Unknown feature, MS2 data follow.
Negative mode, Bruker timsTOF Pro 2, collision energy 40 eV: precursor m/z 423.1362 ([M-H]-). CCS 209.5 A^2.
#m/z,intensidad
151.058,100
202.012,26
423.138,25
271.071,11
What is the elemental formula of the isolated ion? C21H22F3N2O2S-
Assign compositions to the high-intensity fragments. 151.058 C9H11S-
Molecular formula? C21H23F3N2O2S
DBE: 10
Structure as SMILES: O=C(Nc1ccc(N2CCOCC2)cc1C(F)(F)F)c1cc2c(s1)CCCCC2
